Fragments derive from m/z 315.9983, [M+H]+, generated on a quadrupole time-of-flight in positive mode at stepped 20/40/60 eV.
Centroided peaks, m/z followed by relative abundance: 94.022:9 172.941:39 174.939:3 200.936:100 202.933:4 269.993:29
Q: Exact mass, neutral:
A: 314.9906
Q: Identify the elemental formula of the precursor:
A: C12H12BrFNO3+
Q: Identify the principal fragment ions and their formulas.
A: 269.993 C11H10BrFNO+, 200.936 C7H3BrFO+, 172.941 C6H3BrF+, 94.022 C6H3F+
Q: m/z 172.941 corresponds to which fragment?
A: C6H3BrF+
Q: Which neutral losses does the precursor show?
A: CH2O2 (formic acid (or H2O + CO)) to 269.993
Q: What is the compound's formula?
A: C12H11BrFNO3
Q: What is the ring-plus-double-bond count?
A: 7
Q: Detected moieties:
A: carboxylic acid; amide; benzene ring; aryl fluoride; aryl bromide
Q: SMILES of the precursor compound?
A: O=C(NC1(C(=O)O)CCC1)c1cc(F)ccc1Br
